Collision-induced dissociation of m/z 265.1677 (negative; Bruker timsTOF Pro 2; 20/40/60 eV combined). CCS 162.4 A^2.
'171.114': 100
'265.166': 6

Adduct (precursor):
[M-H]-
Which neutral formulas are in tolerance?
C10H23FN4O3 (-1.7 ppm), C13H22N4O2 (+2.6 ppm), C12H27ClN2O2 (-4.2 ppm), C8H23ClN8 (+5.8 ppm), C12H26O6 (+7.7 ppm); 6 CHNOPSFCl formulas within 10 ppm
Assigned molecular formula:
C13H22N4O2
Molecular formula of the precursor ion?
C13H21N4O2-
Which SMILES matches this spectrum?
CNC(=O)C1(COC)CCCN1Cc1nc(C)c[nH]1
